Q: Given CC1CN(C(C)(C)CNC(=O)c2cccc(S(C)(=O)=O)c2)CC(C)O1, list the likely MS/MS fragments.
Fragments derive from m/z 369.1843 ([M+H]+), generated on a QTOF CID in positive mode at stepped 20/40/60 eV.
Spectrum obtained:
peak_list = [
    (369.185, 414),
    (254.085, 294),
    (185.009, 53),
    (183.012, 1000),
    (155.017, 131),
    (116.107, 131),
    (109.011, 30),
    (107.049, 33),
    (106.041, 23),
    (98.096, 76),
    (79.054, 24),
    (78.046, 21)
]
